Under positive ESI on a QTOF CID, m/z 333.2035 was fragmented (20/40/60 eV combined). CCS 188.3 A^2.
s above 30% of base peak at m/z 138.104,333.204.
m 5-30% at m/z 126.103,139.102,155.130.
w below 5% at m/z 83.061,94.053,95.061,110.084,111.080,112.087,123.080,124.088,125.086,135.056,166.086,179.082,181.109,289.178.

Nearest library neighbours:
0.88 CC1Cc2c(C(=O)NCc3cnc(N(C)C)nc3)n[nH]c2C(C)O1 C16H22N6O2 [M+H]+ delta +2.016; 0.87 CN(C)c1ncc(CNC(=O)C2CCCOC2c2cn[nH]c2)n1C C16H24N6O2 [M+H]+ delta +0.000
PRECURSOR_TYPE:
[M+H]+
Neutral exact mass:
332.1961
Neutral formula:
C16H24N6O2
Proposed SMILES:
n1(C)c(CNC(=O)c2n[nH]c3c2CC(C)OC3C)cnc1N(C)C
